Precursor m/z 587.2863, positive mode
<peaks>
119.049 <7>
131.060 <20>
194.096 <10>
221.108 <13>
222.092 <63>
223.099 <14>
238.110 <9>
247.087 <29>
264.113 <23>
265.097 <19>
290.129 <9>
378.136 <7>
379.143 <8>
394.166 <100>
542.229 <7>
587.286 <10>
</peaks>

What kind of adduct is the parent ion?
[M+H]+
Neutral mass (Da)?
586.2805
Formula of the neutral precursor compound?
C34H34N8O2
Formula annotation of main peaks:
394.166 C24H20N5O+, 265.097 C16H13N2O2+, 264.113 C16H14N3O+, 247.087 C16H11N2O+, 223.099 C15H13NO+, 222.092 C15H12NO+, 221.108 C15H13N2+, 131.060 C8H7N2+
Calc. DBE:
22
Which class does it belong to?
Benzene and substituted derivatives / Anilides
What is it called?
PDGFRalpha kinase inhibitor 1
Suggested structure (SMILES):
Cc1ccc(NC(=O)c2ccc(CN(CCN(C)C)C(=O)c3cccnc3)cc2)cc1Nc1nccc(-c2cccnc2)n1
Instrument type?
Orbitrap ID-X
Energy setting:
stepped or merged NCE 20/30/60
